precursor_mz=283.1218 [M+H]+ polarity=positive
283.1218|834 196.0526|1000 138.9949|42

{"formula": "C14H19ClN2O2", "fragments": "196.0526 C10H11ClNO+; 138.9949 C7H4ClO+", "neutral_losses": "C4H9NO (morpholine) to 196.0526", "rdbe": "6", "class": "Benzenoids > Benzene and substituted derivatives > Benzoic acids and derivatives", "smiles": "O=C(NCCCN1CCOCC1)c1ccc(Cl)cc1", "name": "Eprobemide", "instrument": "Orbitrap ID-X", "collision_energy": "NCE 20%"}
